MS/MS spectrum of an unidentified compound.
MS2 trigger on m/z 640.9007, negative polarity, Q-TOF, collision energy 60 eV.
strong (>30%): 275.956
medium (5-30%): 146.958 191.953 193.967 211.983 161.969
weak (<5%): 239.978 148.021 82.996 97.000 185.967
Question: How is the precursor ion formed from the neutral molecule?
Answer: [2M-H]-
Question: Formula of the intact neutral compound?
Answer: C10H8ClNO5S2
Question: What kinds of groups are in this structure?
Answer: carboxylic acid; sulfonamide; furan; thiophene; aryl chloride
Question: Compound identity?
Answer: 4-{[(5-chlorofuran-2-yl)methyl]sulfamoyl}thiophene-2-carboxylic acid
Question: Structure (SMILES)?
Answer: O=C(O)c1cc(S(=O)(=O)NCc2ccc(Cl)o2)cs1
